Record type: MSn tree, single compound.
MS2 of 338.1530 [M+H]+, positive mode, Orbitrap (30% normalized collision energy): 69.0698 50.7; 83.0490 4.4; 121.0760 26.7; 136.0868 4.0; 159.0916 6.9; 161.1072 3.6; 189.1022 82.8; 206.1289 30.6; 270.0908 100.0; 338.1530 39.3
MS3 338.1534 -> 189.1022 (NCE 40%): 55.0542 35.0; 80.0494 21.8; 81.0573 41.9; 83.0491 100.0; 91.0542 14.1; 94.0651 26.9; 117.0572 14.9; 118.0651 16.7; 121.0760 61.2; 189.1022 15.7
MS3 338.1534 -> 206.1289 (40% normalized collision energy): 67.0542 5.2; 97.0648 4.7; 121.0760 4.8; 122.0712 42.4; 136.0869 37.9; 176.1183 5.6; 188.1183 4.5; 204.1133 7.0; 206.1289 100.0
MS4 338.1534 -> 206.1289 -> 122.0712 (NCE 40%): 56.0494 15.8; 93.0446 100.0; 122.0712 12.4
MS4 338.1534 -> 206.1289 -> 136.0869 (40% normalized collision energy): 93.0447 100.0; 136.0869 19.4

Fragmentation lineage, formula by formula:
C16H24N3O3S+ -(C5H11NO2S)-> C11H13N2O+
FORMULA	C16H23N3O3S
SMILES	CC1CC(NS(=O)(=O)c2cccc(N3CC4COCC4C3)n2)C1
